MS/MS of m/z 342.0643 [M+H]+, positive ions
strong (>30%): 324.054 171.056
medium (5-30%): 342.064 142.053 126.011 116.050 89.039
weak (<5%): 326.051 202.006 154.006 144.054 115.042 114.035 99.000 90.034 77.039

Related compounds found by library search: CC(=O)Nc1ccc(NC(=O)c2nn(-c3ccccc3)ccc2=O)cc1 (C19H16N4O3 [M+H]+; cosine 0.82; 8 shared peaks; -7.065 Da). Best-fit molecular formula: C17H12ClN3O3. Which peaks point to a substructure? 77.039 = phenyl. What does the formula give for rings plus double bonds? 13. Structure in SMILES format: O=C(O)c1cc(C(=O)Nc2ccccc2Cl)n(-c2ccccc2)n1. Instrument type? Bruker timsTOF Pro 2. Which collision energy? stepped 20/40/60 eV. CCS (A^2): 180.7.
